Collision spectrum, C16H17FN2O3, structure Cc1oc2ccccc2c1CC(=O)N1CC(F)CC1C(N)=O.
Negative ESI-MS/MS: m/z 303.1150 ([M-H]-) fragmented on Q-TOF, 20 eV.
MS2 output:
111.0567,19 [C5H7N2O-]
131.0631,17 [C5H8FN2O-]
143.0504,7 [C10H7O-]
171.0456,100 [C11H7O2-]
188.0722,3 [C11H10NO2-]
240.1028,6 [C15H14NO2-]
283.1092,48 [C16H15N2O3-]
Ion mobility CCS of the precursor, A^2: 180.3
